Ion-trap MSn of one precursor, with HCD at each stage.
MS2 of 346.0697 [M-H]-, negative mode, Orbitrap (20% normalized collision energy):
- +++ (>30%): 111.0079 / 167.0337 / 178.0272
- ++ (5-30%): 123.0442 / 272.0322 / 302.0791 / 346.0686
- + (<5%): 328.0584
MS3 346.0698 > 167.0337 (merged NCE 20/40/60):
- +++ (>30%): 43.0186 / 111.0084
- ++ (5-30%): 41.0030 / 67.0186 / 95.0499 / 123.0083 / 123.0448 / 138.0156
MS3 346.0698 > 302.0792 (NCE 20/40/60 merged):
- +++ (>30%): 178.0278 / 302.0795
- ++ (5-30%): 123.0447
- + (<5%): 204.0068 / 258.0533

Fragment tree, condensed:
C15H12F4NO4- -(CO2)-> C14H12F4NO2-
Empirical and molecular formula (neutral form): C15H13F4NO4. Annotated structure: Fc1ccc(NC(=O)C2C3CCC(O3)C2C(=O)O)cc1C(F)(F)F.
